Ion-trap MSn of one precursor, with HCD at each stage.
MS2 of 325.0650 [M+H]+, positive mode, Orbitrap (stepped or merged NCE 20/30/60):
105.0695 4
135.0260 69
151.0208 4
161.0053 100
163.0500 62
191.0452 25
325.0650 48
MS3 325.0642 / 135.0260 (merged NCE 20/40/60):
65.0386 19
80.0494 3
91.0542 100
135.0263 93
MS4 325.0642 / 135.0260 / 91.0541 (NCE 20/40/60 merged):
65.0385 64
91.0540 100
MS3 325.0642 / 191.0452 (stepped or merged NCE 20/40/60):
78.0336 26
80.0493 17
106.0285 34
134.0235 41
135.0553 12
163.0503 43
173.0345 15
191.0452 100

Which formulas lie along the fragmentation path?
C17H13N2O3S+, minus C9H6N2O3 gives C8H7S+, minus CS gives C7H7+
C17H13N2O3S+, minus C8H6S gives C9H7N2O3+
{"formula": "C17H12N2O3S", "smiles": "O=C1COc2ccc(NC(=O)c3cc4ccccc4s3)cc2N1"}
